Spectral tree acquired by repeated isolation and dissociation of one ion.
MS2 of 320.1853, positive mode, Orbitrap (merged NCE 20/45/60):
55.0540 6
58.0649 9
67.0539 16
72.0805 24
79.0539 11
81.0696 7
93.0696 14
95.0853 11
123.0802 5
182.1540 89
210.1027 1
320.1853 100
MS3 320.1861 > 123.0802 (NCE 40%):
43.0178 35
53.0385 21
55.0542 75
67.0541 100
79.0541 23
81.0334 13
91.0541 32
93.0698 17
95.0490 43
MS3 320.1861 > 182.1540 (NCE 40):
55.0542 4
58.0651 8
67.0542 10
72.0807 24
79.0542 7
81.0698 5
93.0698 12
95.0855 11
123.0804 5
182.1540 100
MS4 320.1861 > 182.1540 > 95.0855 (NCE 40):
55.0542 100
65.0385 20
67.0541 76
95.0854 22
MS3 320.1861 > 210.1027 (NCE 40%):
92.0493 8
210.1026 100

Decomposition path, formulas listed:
C18H26NO4+ -(C10H15NO3)-> C8H11O+
C18H26NO4+ -(C7H6O3)-> C11H20NO+ -(C4H9NO)-> C7H11+
C18H26NO4+ -(C3H12NO3)-> C15H14O+
Adduct: [M+H]+
Formula: C18H25NO4
Smiles: C(CN1CCCC2(CCOCC2)C1)Oc1ccccc1C(=O)O
